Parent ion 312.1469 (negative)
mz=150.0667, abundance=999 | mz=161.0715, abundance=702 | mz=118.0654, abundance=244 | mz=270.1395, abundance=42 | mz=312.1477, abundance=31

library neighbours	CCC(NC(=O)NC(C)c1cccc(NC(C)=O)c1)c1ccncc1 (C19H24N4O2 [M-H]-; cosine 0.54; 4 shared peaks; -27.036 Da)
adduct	[M-H]-
formula	C16H19N5O2
fragments	161.0715 C9H9N2O-, 150.0667 C7H8N3O-, 118.0654 C8H8N-
smiles	c1cccnc1CNC(=O)NC(C)c1ccc(NC(N)=O)cc1
name	1-{1-[4-(carbamoylamino)phenyl]ethyl}-3-[(pyridin-2-yl)methyl]urea
instrument	Bruker timsTOF Pro 2
collision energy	20 eV
ccs	172.2
